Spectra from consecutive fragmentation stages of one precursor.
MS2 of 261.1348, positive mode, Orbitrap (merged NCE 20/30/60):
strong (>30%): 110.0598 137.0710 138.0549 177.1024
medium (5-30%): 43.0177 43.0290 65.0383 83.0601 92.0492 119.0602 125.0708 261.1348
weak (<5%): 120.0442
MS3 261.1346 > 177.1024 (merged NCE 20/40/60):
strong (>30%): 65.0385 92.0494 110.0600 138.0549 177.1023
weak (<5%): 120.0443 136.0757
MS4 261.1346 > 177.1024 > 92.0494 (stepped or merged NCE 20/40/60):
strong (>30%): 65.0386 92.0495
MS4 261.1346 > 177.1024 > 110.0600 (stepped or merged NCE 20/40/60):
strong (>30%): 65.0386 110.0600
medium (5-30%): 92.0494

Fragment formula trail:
C13H17N4O2+ -(C3H4N2O)-> C10H13N2O+ -(C4H7NO)-> C6H6N+
C13H17N4O2+ -(C3H4N2O)-> C10H13N2O+ -(C4H5N)-> C6H8NO+
adduct	[M+H]+
formula	C13H16N4O2
smiles	Cc1cccc(C(=O)NC(C)(C)c2noc(C)n2)n1
